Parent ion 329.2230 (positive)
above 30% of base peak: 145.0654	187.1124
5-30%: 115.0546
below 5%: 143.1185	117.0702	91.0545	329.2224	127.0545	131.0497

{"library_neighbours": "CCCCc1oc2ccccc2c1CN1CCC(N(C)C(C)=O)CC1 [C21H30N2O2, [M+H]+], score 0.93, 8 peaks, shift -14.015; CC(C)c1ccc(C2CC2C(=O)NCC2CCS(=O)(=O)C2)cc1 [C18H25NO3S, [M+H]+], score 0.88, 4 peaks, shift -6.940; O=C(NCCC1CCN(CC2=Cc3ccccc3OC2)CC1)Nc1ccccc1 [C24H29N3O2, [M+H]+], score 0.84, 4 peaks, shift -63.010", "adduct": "[M+H]+", "candidate_formulas": "C20H28N2O2 (+2.0 ppm), C13H25FN8O (+6.7 ppm), C17H32N2O2S (-8.3 ppm); 19 CHNOPSFCl formulas within 10 ppm", "formula": "C20H28N2O2", "fragments": "187.1124 C13H15O+, 145.0654 C10H9O+, 115.0546 C9H7+", "groups": "amide; tertiary amine; benzene ring; piperidine; furan", "smiles": "CCCCc1oc2ccccc2c1CN1CCC(NC(C)=O)CC1", "instrument": "Bruker timsTOF Pro 2", "collision_energy": "20/40/60 eV combined", "ccs": "184.2"}
